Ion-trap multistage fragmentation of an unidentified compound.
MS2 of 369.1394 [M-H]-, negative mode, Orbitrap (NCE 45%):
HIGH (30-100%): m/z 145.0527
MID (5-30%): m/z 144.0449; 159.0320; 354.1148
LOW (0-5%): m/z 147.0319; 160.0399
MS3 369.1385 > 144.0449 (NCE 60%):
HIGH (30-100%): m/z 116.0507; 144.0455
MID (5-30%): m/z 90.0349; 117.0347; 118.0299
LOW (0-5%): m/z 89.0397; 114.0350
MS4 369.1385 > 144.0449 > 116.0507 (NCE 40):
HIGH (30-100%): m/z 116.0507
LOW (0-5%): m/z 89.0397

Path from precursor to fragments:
C19H21N4O2S- -(C10H15N3OS)-> C9H6NO- -(CO)-> C8H6N-
Which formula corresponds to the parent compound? C19H22N4O2S
Give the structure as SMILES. C(C(=O)NC1CCN(c2nccs2)CC1)c1c[nH]c2ccc(OC)cc12
